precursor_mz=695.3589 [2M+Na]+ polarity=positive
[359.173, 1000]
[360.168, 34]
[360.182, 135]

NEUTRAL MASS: 336.1849
FORMULA: C18H25FN2O3
PRECURSOR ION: C36H50F2N4NaO6+
RDBE: 7
INSTRUMENT: Bruker timsTOF Pro 2
COLLISION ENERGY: 60 eV
CCS: 276.1
